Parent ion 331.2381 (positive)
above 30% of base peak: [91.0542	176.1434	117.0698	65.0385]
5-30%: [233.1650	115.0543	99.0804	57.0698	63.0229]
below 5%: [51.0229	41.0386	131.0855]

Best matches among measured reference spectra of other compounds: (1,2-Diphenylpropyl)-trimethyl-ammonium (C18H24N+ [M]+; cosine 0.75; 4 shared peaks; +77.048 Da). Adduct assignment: [M+H]+. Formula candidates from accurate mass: C20H30N2O2 (+0.3 ppm), C13H30N8S (-1.8 ppm), C17H31FN2O3 (-3.2 ppm), C15H30F4N2O (+4.2 ppm); 8 CHNOPSFCl formulas within 5 ppm. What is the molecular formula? C20H30N2O2. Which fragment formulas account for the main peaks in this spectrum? 176.1434 C12H18N+; 117.0698 C9H9+; 91.0542 C7H7+. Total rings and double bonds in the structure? 7. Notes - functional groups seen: amide, benzene ring, pyrrolidine. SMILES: CC(C)(C)CC(=O)NCC(=O)N1CCCC1CCc1ccccc1. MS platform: Orbitrap ID-X, MSn scans merged into one pseudo-MS2. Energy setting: merged NCE 20/30/40/60.
